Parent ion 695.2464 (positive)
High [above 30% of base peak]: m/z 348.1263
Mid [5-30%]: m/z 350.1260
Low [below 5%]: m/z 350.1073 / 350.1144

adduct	[2M+H]+
formula	C18H21NO4S
fragments	348.1263 C18H22NO4S+
instrument	Bruker timsTOF Pro 2
collision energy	20 eV
ccs	249.6
